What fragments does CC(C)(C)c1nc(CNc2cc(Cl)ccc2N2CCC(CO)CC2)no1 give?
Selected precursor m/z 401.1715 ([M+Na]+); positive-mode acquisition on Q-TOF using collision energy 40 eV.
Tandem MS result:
253.110|100 [C13H18ClN2O+] 239.072|5 238.096|6 238.087|11 237.097|6 [C13H14N2NaO+] 219.148|5 [C13H19N2O+] 217.134|15 [C13H17N2O+] 217.129|5 193.053|4 [C10H10ClN2+] 167.037|7 [C8H8ClN2+] 97.066|15 [C6H9O+]
CCS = 198.8
